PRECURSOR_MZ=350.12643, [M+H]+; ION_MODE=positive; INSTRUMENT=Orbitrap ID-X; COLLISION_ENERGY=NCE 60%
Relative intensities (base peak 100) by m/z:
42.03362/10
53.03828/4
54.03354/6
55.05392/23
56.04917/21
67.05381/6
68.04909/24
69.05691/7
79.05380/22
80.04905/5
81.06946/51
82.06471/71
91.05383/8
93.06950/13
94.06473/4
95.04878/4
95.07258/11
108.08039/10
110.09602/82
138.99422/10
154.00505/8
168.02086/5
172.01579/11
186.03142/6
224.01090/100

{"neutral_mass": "349.1193", "precursor_ion": "C17H21ClN3O3+", "fragments": "224.01090 C10H7ClNO3+, 110.09602 C7H12N+, 82.06471 C5H8N+, 81.06946 C6H9+, 68.04909 C4H6N+", "formula": "C17H20ClN3O3", "rdbe": "9", "groups": "amide; lactam; tertiary amine; benzene ring; piperidine; aryl chloride", "name": "Azasetron", "smiles": "CN1C(=O)COc2c(C(=O)NC3CN4CCC3CC4)cc(Cl)cc21"}
